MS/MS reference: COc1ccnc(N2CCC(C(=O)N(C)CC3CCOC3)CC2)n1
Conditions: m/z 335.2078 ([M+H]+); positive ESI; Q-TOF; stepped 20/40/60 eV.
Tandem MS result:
big peaks: 138.067 [C6H8N3O+], 192.114 [C10H14N3O+], 220.109 [C11H14N3O2+], 335.210 [C17H27N4O3+] | mid-size peaks: 109.040 [C5H5N2O+], 164.083 [C8H10N3O+] | small peaks: 176.083 [C9H10N3O+], 190.098 [C10H12N3O+]
CCS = 170.1
